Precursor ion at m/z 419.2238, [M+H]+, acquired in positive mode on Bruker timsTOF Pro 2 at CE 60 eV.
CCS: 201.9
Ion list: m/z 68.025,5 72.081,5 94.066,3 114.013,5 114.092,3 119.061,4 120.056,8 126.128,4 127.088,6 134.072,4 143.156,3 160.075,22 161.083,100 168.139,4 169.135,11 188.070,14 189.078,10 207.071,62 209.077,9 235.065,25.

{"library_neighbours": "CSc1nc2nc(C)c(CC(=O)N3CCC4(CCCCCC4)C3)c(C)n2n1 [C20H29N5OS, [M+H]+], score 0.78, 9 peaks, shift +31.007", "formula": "C20H30N6O2S", "precursor_ion": "C20H31N6O2S+", "smiles": "CCC1CN(C(=O)Cc2c(C)nc3nc(SC)nn3c2C)C(CC)CN1C(C)=O"}
